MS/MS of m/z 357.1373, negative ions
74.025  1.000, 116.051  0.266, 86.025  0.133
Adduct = [M+Cl]-
Formula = C20H22N2O2
Precursor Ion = C20H22ClN2O2-
Name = N-(2-phenylpropyl)tryptophan
Smiles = CC(CNC(Cc1c[nH]c2ccccc12)C(=O)O)c1ccccc1
Instrument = Orbitrap ID-X
Collision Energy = NCE 60
